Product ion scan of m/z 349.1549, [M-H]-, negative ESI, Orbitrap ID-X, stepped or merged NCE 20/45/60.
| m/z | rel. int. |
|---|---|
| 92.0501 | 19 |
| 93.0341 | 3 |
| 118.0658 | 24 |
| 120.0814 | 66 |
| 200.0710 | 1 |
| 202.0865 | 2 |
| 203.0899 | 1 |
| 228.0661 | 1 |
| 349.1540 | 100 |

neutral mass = 350.1630
formula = C21H22N2O3
fragments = 120.0814 C8H10N-; 118.0658 C8H8N-; 92.0501 C6H6N-
rdbe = 12
class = Anilides
smiles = CCc1cccc2c1c(O)c(C(=O)N(CC)c1ccccc1)c(=O)n2C
name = Paquinimod
